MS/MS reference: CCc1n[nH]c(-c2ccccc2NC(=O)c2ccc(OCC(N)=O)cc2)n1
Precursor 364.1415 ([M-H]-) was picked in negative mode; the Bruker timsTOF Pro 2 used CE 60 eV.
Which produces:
Mass|INTENSITY|Annotation
117.046|19|
156.033|10|
157.051|5|C8H5N4-
159.081|9|
172.076|23|
185.083|12|C10H9N4-
186.092|100|C12H12NO-
187.099|44|C10H11N4-
CCS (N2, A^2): 195.4
